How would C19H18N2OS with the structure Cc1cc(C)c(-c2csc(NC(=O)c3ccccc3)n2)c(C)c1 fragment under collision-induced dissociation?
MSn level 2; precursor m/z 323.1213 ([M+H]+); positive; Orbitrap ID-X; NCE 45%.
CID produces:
#MZ  Intensity
77.0384  4
95.0490  7
105.0334  100
144.0934  2
